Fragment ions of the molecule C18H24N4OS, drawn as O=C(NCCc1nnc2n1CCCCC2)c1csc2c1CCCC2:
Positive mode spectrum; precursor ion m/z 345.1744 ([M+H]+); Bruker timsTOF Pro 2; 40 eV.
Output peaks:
big peaks: 164.119 [C9H14N3+],165.037 [C9H9OS+]
mid-size peaks: 137.042 [C8H9S+]
small peaks: 122.072 [C6H8N3+],345.175 [C18H25N4OS+]
